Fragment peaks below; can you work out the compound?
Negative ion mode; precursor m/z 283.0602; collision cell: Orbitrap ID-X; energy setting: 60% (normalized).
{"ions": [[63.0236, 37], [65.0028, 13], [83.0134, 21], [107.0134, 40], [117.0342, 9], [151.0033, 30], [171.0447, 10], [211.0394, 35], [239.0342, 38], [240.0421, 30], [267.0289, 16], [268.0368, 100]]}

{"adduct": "[M-H]-", "neutral_mass": "284.0685", "precursor_ion": "C16H11O5-", "fragments": "268.0368 C15H8O5-; 239.0342 C14H7O4-; 63.0236 C5H3-", "neutral_losses": "CH3 (a methyl radical) to 268.0368", "diagnostic_ions": "151.0033 = flavonoid A-ring RDA ion (1,3A-)", "formula": "C16H12O5", "rdbe": "11", "class": "O-methylated flavonoids", "np_class": "Shikimates and Phenylpropanoids > Flavonoids > Flavones", "groups": "phenol; methoxy; benzene ring", "smiles": "c1c(O)cc(O)c2c(=O)cc(-c3ccc(OC)cc3)oc12", "name": "acacetin"}
